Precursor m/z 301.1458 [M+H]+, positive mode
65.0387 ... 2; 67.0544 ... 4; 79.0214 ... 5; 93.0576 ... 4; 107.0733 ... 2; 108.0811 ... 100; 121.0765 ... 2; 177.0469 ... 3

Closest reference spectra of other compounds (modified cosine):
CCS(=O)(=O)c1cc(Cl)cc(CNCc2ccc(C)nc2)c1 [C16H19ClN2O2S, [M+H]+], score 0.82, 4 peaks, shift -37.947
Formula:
C16H17FN4O
Top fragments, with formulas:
108.0811 C7H10N+
How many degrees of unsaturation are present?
10
Functional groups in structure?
amide; benzene ring; pyrazole; aryl fluoride
Write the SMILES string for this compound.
Cc1ccc(CNC(=O)c2nn(C)c3ccc(F)cc23)n1C
MS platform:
Orbitrap ID-X
Which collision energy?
NCE 60
